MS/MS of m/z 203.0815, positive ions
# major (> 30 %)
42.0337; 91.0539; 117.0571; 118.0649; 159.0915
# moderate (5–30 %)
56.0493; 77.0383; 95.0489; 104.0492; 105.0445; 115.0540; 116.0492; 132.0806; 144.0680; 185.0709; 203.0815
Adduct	[M+H]+
Neutral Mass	202.0742
Formula	C11H10N2O2
Fragments	185.0709 C11H9N2O+; 159.0915 C10H11N2+; 144.0680 C9H8N2+; 77.0383 C6H5+
Neutral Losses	H2O (water) to 185.0709, CO2 (carbon dioxide) to 159.0915
Diagnostic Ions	77.0383 = phenyl
Smiles	Cn1nc(-c2ccccc2)cc1C(=O)O
Instrument	Orbitrap ID-X
Collision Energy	NCE 45%
